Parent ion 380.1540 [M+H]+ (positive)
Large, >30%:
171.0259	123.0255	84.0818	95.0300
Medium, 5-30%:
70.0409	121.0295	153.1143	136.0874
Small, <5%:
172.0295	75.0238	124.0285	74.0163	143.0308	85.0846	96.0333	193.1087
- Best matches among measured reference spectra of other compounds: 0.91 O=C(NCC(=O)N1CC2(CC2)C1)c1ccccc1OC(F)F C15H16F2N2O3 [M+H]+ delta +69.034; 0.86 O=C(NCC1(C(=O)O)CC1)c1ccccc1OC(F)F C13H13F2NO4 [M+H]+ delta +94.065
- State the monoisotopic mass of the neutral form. 379.1456
- What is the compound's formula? C17H19F2N5O3
- Assign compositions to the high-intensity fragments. 171.0259 C8H5F2O2+; 136.0874 C7H10N3+; 84.0818 C5H10N+; 70.0409 C2H4N3+
- Which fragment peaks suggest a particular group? 84.0818 = tetrahydropyridinium (piperidine type)
- Compound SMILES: O=C(NCC(=O)N1CCCCC1c1nc[nH]n1)c1ccccc1OC(F)F
- Which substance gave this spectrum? 2-(difluoromethoxy)-N-{2-oxo-2-[2-(1H-1,2,4-triazol-3-yl)piperidin-1-yl]ethyl}benzamide
- MS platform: Bruker timsTOF Pro 2
- Which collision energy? 60 eV
- Collision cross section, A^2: 183.0
